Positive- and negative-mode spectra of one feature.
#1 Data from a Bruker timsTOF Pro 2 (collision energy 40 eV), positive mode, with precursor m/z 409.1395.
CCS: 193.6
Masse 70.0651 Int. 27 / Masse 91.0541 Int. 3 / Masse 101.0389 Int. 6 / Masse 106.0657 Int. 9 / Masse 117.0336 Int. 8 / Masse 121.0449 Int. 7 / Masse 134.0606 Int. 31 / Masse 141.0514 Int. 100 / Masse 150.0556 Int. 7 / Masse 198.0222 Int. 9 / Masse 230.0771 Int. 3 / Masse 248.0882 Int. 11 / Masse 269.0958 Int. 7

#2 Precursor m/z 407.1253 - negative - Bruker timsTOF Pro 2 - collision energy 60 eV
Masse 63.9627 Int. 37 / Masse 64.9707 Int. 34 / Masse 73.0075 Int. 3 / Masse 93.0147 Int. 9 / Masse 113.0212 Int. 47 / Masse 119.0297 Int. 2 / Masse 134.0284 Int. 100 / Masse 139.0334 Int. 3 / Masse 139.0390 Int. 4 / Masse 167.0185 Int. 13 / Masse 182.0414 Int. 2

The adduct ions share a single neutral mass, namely 408.1322 from 409.1395 as [M+H]+; 408.1326 from 407.1253 as [M-H]-.
FORMULA: C20H22F2N2O3S
FRAGMENTS: from the [M-H]- precursor, 134.0284 C4H8NO2S-, 113.0212 C6H3F2-, 93.0147 C6H2F-, 64.9707 HO2S-, 63.9627 O2S-
SMILES: Cc1ccc(S(=O)(=O)N2CCCC2)cc1C(=O)NC(C)c1ccc(F)c(F)c1
